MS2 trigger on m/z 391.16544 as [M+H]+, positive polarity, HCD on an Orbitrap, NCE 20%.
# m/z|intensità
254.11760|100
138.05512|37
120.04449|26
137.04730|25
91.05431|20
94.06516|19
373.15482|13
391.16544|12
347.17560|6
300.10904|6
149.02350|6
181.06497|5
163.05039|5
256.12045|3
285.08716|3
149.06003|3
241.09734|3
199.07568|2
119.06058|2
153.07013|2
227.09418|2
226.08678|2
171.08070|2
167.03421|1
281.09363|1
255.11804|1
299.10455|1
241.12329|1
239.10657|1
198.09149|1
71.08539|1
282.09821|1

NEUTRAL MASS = 390.1580
PRECURSOR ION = C23H23N2O4+
FRAGMENTS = 373.15482 C23H21N2O3+, 347.17560 C22H23N2O2+, 254.11760 C16H16NO2+, 138.05512 C7H8NO2+, 137.04730 C7H7NO2+, 120.04449 C7H6NO+, 94.06516 C6H8N+, 91.05431 C7H7+
DIAGNOSTIC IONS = 91.05431 = benzyl/tropylium
FORMULA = C23H22N2O4
GROUPS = carboxylic acid, aniline nitrogen, benzene ring
SMILES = C(C)Oc1cc(C=NNc2ccccc2C(=O)O)ccc1OCc1ccccc1
NAME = 2-{2-[4-(benzyloxy)-3-ethoxybenzylidene]hydrazino}benzoic acid
